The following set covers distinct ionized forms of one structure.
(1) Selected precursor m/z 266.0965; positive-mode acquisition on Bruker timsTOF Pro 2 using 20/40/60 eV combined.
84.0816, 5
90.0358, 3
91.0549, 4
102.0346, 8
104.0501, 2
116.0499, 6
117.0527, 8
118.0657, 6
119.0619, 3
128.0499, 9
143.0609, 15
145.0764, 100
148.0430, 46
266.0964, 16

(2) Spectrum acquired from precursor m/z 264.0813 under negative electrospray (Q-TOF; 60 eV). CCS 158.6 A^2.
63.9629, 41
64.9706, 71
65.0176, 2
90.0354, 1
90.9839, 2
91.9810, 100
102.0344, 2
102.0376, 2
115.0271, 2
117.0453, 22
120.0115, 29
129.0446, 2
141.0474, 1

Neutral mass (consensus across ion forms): 265.0892 from 266.0965 as [M+H]+, 265.0886 from 264.0813 as [M-H]-
Formula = C12H15N3O2S
Fragments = from the [M+H]+ precursor, 148.0430 C5H10NO2S+, 145.0764 C9H9N2+, 143.0609 C9H7N2+, 128.0499 C9H6N+, 102.0346 C7H4N+
Smiles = N#Cc1ccc(NCCN2CCCS2(=O)=O)cc1
